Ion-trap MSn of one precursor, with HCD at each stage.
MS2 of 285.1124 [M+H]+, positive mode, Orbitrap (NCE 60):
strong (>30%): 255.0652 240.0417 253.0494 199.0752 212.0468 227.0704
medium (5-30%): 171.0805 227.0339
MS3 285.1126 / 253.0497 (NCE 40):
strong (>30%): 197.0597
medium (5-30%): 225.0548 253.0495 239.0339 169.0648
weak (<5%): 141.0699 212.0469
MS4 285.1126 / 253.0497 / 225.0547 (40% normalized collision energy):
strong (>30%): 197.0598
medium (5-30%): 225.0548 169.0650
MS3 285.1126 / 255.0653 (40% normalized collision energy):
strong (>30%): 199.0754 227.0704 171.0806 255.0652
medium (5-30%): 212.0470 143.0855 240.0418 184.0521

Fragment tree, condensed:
C17H17O4+, minus C2H8 gives C15H9O4+, minus CO gives C14H9O3+
C17H17O4+, minus C2H6 gives C15H11O4+
- Formula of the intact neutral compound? C17H16O4
- Structure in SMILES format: C=CC(C)(C)c1c2occc2c(OC)c2ccc(=O)oc12
- Title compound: Furopinnarin
- Reported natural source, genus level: Ruta
